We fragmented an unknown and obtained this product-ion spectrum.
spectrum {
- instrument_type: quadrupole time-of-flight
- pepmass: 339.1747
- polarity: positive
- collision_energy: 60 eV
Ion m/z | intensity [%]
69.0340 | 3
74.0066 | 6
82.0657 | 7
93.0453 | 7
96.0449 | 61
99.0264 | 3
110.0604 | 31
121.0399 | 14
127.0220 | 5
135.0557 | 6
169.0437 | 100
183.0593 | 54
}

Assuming [M+H]+, what neutral mass results? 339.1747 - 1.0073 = 338.1674 Da.
Accurate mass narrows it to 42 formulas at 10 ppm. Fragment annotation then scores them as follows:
C17H26N2O3S +3.0 ppm, 100%
C11H27N6O2PS +6.0 ppm, 93%
C10H23FN8O2S +7.5 ppm, 93%
The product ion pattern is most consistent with C17H26N2O3S (mass error +3.0 ppm, RDBE 6).
Fragment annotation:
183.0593 C8H11N2OS+, loss of C9H16O2
169.0437 C7H9N2OS+, loss of C10H18O2
135.0557 C7H7N2O+, loss of C10H20O2S
121.0399 C6H5N2O+, loss of C11H22O2S
93.0453 C5H5N2+, loss of C12H22O3S
69.0340 C4H5O+, loss of C13H22N2O2S
Structural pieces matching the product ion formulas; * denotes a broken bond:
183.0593 *CCc1c(C)nc(SC)[nH]c1=O
169.0437 *Cc1c(C)nc(SC)[nH]c1=O
135.0557 *CCc1c(C)nc(*)[nH]c1=O
121.0399 *Cc1c(C)nc(*)[nH]c1=O
Thus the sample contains cyclooctyl 3-[4-methyl-2-(methylsulfanyl)-6-oxo-1,6-dihydropyrimidin-5-yl]propanoate (C17H26N2O3S), drawn as CSc1nc(C)c(CCC(=O)OC2CCCCCCC2)c(=O)[nH]1.
